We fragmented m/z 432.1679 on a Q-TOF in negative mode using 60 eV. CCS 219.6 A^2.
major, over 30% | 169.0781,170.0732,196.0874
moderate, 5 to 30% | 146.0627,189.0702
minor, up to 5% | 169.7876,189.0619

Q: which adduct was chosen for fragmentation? [M+HCOO]-. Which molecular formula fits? C22H21N5O2. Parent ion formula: C23H22N5O4-. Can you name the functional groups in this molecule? amide; benzene ring; piperazine; pyrimidine. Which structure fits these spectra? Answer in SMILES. NC(=O)c1cccc(C(=O)N2CCN(c3ccnc(-c4ccccc4)n3)CC2)c1.
